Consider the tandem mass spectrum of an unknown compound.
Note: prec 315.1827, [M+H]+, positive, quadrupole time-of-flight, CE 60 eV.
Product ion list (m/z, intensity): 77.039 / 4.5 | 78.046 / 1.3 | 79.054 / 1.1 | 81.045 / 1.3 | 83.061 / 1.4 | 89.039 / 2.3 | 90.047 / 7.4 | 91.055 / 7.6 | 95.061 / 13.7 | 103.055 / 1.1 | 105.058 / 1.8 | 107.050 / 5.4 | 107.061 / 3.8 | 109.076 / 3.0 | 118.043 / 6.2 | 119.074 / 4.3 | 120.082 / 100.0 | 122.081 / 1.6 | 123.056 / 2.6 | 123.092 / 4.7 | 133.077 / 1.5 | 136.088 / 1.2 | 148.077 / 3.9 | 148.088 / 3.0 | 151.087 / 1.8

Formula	C17H22N4O2
Smiles	CNC(=O)c1ccc(CNC2CCOC2c2nccn2C)cc1
Name	N-methyl-4-({[(2S,3S)-2-(1-methyl-1H-imidazol-2-yl)oxolan-3-yl]amino}methyl)benzamide
